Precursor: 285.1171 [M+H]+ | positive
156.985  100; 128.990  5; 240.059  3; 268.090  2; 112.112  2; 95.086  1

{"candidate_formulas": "C14H18ClFN2O (+2.3 ppm), C11H24O4S2 (-6.3 ppm), C17H17ClN2 (+6.3 ppm), C12H22F2OS2 (+6.4 ppm), C9H21ClN4O2S (+8.6 ppm); 30 CHNOPSFCl formulas within 10 ppm", "formula": "C14H18ClFN2O", "fragments": "240.059 C12H12ClFNO+, 156.985 C7H3ClFO+, 128.990 C6H3ClF+", "groups": "amide; primary amine; benzene ring; piperidine; aryl fluoride; aryl chloride", "smiles": "NCCC1CCCCN1C(=O)c1cccc(F)c1Cl", "instrument": "Bruker timsTOF Pro 2", "collision_energy": "40 eV", "ccs": "164.1"}
